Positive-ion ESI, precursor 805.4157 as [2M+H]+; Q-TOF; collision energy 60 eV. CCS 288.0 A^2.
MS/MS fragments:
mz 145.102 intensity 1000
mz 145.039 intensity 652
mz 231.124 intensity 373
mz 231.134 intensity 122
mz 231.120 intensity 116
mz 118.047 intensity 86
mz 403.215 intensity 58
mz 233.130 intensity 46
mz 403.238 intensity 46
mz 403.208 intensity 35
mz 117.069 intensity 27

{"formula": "C24H26N4O2", "fragments": "231.124 C12H15N4O+; 145.102 C11H13+; 145.039 C8H5N2O+", "groups": "amide, benzene ring, piperazine, imidazole", "smiles": "Cc1ccccc1C1(C(=O)N2CCN(C(=O)c3ccc4[nH]cnc4c3)CC2)CCC1"}
